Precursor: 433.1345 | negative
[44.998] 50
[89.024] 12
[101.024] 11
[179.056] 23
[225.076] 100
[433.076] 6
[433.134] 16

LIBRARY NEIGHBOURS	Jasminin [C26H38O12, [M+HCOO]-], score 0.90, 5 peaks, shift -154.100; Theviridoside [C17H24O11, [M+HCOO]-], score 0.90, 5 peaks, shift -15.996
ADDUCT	[M+HCOO]-
FORMULA	C17H24O10
FRAGMENTS	225.076 C11H13O5-, 179.056 C6H11O6-, 101.024 C4H5O3-, 89.024 C3H5O3-, 44.998 CHO2-
CLASS	Prenol lipids / Terpene glycosides
NP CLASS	Terpenoids; Monoterpenoids; Iridoids monoterpenoids
SMILES	COC(=O)C1=COC(OC2OC(CO)C(O)C(O)C2O)C2C(C)CC(=O)C12
NAME	Verbenalin
REPORTED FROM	Verbena officinalis, Verbena hastata, Penstemon secundiflorus and 10 more
INSTRUMENT	Orbitrap ID-X
COLLISION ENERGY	NCE 15%
